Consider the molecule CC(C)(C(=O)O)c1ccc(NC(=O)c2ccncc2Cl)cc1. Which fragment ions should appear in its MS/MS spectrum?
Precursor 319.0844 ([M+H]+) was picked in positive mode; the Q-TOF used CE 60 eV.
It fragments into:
**High (above 30% of base peak)** 139.9901 [C6H3ClNO+], 114.0106 [C5H5ClN+], 113.0030, 111.9953 [C5H3ClN+], 84.9845, 78.0344 [C5H4N+]
**Mid (5-30%)** 130.0057, 118.0655 [C8H8N+], 107.0495, 106.0656, 77.0391 [C6H5+], 76.0187 [C5H2N+]
Ion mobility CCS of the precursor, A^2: 170.2
